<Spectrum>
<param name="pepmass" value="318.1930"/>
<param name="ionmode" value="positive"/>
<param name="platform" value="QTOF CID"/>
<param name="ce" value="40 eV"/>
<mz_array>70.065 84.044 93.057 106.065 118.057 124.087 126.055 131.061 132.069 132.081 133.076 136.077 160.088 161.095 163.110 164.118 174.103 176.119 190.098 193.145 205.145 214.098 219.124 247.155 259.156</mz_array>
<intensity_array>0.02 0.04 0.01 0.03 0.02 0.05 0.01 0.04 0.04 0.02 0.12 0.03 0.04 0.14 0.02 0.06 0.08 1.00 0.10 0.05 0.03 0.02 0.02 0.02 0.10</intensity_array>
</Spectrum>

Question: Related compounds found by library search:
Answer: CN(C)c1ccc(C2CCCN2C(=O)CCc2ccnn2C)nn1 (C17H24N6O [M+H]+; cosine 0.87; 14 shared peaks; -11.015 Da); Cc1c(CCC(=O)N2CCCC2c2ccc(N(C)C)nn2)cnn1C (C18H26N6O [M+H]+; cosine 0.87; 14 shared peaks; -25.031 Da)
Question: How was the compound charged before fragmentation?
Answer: [M+H]+
Question: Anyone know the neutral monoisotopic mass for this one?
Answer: 317.1852
Question: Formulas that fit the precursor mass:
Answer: C11H26F3N5S (-1.2 ppm), C16H23N5O2 (+1.7 ppm), C16H31NOS2 (+3.2 ppm), C15H27NO6 (+5.9 ppm); 15 CHNOPSFCl formulas within 10 ppm
Question: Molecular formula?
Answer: C16H23N5O2
Question: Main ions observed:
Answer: 190.098 C10H12N3O+, 176.119 C10H14N3+, 133.076 C8H9N2+
Question: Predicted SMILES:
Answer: CC(=O)N1CC(C(=O)N2CCCC2c2ccc(N(C)C)nn2)C1
Question: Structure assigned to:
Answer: 1-(3-{2-[6-(dimethylamino)pyridazin-3-yl]pyrrolidine-1-carbonyl}azetidin-1-yl)ethan-1-one
